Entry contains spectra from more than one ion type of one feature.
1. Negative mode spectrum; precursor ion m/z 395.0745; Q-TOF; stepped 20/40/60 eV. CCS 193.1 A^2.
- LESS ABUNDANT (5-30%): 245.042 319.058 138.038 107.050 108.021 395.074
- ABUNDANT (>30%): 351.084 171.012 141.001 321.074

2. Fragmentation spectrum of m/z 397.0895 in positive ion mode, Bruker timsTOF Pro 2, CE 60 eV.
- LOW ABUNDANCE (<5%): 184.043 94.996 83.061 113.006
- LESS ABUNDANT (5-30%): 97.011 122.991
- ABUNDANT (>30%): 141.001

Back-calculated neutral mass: 396.0818 from 395.0745 as [M-H]-; 396.0822 from 397.0895 as [M+H]+.
1. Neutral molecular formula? C17H20N2O5S2
2. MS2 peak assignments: from the [M+H]+ precursor, 184.043 C8H10NO2S+; 141.001 C6H5O2S+; 122.991 C6H3OS+; 97.011 C5H5S+
3. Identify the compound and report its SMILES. COc1ccc(S(=O)(=O)N2CCN(Cc3csc(C(=O)O)c3)CC2)cc1
